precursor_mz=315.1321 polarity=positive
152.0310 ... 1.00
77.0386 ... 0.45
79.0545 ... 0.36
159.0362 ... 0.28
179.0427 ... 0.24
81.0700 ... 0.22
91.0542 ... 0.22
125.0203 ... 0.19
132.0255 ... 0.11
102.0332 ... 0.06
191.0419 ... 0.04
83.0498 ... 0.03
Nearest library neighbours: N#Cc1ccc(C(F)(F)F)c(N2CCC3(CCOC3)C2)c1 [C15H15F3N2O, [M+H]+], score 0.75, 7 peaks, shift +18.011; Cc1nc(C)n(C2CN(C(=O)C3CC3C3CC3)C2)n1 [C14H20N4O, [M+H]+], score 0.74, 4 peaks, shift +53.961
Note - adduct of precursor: [M+H]+
Formula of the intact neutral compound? C15H17F3N2O2
Fingerprint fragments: 77.0386 = phenyl
Canonical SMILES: N#Cc1ccc(C(F)(F)F)c(NCC2(CCO)CCOC2)c1
Instrument: Bruker timsTOF Pro 2
CE: 60 eV
CCS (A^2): 168.4
